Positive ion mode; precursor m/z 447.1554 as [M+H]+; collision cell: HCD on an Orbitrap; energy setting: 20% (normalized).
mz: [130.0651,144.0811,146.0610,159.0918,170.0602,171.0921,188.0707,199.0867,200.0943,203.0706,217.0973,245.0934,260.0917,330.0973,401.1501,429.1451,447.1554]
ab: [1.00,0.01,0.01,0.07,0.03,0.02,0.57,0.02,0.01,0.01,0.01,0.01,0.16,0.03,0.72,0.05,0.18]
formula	C25H22N2O6
class	Carboxylic acids and derivatives / Amino acids, peptides, and analogues
smiles	O=C(COc1ccc2c3c(c(=O)oc2c1)CCC3)NC(Cc1c[nH]c2ccccc12)C(=O)O
